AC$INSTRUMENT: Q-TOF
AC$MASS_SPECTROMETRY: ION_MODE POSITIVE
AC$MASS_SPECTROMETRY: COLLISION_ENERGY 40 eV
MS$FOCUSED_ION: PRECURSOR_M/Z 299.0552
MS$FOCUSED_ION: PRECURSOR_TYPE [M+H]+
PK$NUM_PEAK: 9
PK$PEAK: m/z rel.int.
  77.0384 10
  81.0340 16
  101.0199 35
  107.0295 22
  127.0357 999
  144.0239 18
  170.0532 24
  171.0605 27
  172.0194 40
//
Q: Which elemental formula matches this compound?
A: C14H12F2O3S
Q: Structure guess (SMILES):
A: CS(=O)(=O)c1ccc(OCc2cccc(F)c2F)cc1
